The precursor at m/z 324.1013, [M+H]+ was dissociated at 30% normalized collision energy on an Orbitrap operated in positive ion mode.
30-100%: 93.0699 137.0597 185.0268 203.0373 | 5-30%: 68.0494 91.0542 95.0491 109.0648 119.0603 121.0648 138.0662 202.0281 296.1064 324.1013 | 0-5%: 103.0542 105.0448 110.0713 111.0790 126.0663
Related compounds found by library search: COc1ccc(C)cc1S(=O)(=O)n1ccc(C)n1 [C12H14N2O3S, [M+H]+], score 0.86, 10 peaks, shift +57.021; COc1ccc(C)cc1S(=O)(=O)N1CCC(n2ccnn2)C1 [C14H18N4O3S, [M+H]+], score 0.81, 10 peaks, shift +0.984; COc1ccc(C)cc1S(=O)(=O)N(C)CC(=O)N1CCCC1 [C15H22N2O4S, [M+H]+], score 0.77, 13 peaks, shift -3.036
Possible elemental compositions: C14H17N3O4S (+0.1 ppm), C12H19F2N3OS2 (+0.8 ppm), C14H14F5NO2 (-1.4 ppm); 36 CHNOPSFCl formulas within 5 ppm
Chemical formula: C14H17N3O4S
Give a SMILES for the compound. COc1ccc(C)cc1S(=O)(=O)N1CCC(c2ncon2)C1
